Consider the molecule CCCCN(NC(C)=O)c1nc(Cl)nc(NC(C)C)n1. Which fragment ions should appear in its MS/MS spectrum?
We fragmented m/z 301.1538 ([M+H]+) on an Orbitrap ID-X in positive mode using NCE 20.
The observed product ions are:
Mz: 161.034; abundance: 2
Mz: 167.093; abundance: 2
Mz: 203.081; abundance: 40; id: C6H12ClN6+
Mz: 245.091; abundance: 100; id: C8H14ClN6O+
Mz: 259.143; abundance: 35; id: C10H20ClN6+
Mz: 301.154; abundance: 52; id: C12H22ClN6O+
